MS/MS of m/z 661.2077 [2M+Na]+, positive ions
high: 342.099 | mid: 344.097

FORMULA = C16H18ClN3O2
INSTRUMENT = Bruker timsTOF Pro 2
COLLISION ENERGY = 20 eV
CCS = 259.6
